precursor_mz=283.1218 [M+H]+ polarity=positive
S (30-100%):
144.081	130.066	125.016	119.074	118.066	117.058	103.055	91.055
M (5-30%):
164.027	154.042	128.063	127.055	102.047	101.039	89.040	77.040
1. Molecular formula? C14H19ClN2O2
2. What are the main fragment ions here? 144.081 C10H10N+; 130.066 C9H8N+; 125.016 C7H6Cl+; 119.074 C8H9N+; 118.066 C8H8N+; 117.058 C8H7N+; 103.055 C8H7+; 91.055 C7H7+
3. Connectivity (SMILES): CCC(N)C(=O)N1CCOC(c2ccccc2Cl)C1
4. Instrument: Bruker timsTOF Pro 2
5. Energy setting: 60 eV
